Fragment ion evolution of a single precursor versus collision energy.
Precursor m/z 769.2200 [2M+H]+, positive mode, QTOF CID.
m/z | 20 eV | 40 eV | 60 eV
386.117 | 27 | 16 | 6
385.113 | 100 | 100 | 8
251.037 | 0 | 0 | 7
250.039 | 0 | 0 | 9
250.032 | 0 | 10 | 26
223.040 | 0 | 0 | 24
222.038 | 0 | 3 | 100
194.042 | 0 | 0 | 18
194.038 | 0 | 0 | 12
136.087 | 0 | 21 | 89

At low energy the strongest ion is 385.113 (C19H18FN4O2S+), but at high energy 222.038 (C11H9FNOS+) outgrows it.
{"fragments": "385.113 C19H18FN4O2S+, 222.038 C11H9FNOS+, 136.087 C7H10N3+", "formula": "C19H17FN4O2S", "smiles": "Cc1sc(=O)n(CC(=O)Nc2ccc(C3CC3)nn2)c1-c1ccc(F)cc1", "name": "N-(6-cyclopropylpyridazin-3-yl)-2-[4-(4-fluorophenyl)-5-methyl-2-oxo-2,3-dihydro-1,3-thiazol-3-yl]acetamide"}
